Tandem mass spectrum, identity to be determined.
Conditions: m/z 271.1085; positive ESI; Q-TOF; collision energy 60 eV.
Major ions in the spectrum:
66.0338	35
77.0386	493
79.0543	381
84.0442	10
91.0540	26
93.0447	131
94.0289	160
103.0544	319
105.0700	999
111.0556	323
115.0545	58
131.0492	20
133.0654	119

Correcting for [M+H]+, the parent compound comes out at 271.1085 - 1.0073 = 270.1012 Da.
Searched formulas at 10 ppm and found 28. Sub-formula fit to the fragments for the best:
C12H15FN2O4 -1.3 ppm, 100%
C15H14N2O3 +2.9 ppm, 100%
C10H15ClN6O +6.1 ppm, 100%
C9H15N6O2P +6.7 ppm, 100%
Candidate C15H14N2O3 preferred (+2.9 ppm, RDBE 10); candidates such as C12H15FN2O4 achieve the same coverage only with more heteroatom kinds.
Main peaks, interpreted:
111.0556 C5H7N2O+, loss of C10H8O2
105.0700 C8H9+, loss of C7H6N2O3
103.0544 C8H7+, loss of C7H8N2O3
79.0543 C6H7+, loss of C9H8N2O3
77.0386 C6H5+, loss of C9H10N2O3; phenyl
Which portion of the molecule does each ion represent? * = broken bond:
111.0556 *Nc1ncccc1O
79.0543 *c1ccccc1*
77.0386 *c1ccccc1*
The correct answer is N-(3-hydroxypyridin-2-yl)-3,4-dihydro-2H-1-benzopyran-4-carboxamide, C15H14N2O3, SMILES O=C(Nc1ncccc1O)C1CCOc2ccccc21.
